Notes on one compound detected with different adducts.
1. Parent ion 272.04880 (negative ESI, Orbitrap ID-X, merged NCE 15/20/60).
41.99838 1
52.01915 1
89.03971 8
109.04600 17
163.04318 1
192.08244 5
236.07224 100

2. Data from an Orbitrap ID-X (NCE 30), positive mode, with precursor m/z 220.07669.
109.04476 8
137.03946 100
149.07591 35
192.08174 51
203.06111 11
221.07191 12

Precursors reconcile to 237.0794 from 272.04880 as [M+Cl]-; 237.0800 from 220.07669 as [M+H-H2O]+.
Formula	C12H12FNO3
Fragments	from the [M+H-H2O]+ precursor, 192.08174 C11H11FNO+; 137.03946 C8H6FO+; 109.04476 C7H6F+
Smiles	Cc1cc(F)cc(C(=O)NC2(C(=O)O)CC2)c1
